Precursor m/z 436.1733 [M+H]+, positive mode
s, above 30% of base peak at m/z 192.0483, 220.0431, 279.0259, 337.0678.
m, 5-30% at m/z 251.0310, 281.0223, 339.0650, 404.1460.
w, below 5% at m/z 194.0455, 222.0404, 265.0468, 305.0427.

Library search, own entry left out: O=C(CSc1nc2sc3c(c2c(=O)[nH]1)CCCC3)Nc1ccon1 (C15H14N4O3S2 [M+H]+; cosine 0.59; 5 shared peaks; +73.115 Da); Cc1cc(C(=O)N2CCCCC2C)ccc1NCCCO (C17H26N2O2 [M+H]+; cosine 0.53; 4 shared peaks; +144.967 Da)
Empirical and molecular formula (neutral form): C21H29N3O3S2
Elucidated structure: COCCn1c(SCC(=O)NC2CCCCC2)nc2sc3c(c2c1=O)CCCC3
Which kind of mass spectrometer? Bruker timsTOF Pro 2
Collision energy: 40 eV
CCS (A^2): 211.1
